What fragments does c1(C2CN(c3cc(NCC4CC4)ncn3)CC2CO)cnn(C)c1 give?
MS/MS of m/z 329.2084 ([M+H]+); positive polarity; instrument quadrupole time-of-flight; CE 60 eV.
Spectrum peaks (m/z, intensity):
m/z & height & annotation \\
177.114 & 0.093 & C9H13N4+ \\
161.082 & 0.106 & C8H9N4+ \\
149.082 & 0.152 & C7H9N4+ \\
135.092 & 0.093 & C8H11N2+ \\
135.067 & 0.506 & C6H7N4+ \\
134.074 & 0.104 &  \\
123.067 & 1.000 & C5H7N4+ \\
121.077 & 0.164 & C7H9N2+ \\
119.061 & 0.094 & C7H7N2+ \\
95.061 & 0.284 & C5H7N2+ \\
94.065 & 0.145 & C6H8N+ \\
79.030 & 0.088 & C4H3N2+ \\
Ion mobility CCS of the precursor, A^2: 189.9
